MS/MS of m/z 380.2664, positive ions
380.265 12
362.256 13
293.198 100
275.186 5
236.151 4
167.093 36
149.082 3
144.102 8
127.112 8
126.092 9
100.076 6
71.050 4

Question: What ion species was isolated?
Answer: [M+H]+
Question: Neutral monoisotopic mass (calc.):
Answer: 379.2583
Question: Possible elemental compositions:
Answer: C19H33N5O3 (+2.1 ppm), C17H38N3O4P (-2.3 ppm), C19H41NO2S2 (+3.3 ppm), C13H34N9O2P (+4.8 ppm), C16H37N5O3S (-6.8 ppm); 18 CHNOPSFCl formulas within 10 ppm
Question: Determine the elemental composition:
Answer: C19H33N5O3
Question: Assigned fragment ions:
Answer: 362.256 C19H32N5O2+, 293.198 C15H25N4O2+, 275.186 C15H23N4O+, 167.093 C7H11N4O+, 144.102 C7H14NO2+, 127.112 C8H15O+, 126.092 C7H12NO+, 100.076 C5H10NO+
Question: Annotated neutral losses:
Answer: H2O (water) to 362.256, C4H9NO (morpholine) to 293.198
Question: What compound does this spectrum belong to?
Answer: 1-(morpholin-4-yl)-3-[(6-{[2-(propan-2-yl)oxan-3-yl]amino}pyrimidin-4-yl)amino]propan-2-ol
Question: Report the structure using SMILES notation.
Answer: CC(C)C1OCCCC1Nc1cc(NCC(O)CN2CCOCC2)ncn1
Question: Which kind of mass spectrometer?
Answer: Bruker timsTOF Pro 2
Question: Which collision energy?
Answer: 40 eV
Question: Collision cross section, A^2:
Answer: 204.7
